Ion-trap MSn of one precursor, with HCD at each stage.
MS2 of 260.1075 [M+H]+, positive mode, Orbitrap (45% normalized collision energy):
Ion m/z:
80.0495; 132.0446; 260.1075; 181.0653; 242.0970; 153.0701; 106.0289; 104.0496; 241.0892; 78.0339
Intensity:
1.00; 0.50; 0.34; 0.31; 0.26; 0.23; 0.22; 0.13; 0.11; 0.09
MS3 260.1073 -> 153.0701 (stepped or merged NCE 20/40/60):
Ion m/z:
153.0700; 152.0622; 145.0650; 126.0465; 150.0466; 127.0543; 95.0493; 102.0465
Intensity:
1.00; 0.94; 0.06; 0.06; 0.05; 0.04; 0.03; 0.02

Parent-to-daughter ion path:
C18H14NO+ -(C6H5NO)-> C12H9+
Formula: C18H13NO
Smiles: O=C(C=Cc1ccc2ccccc2c1)c1cccnc1
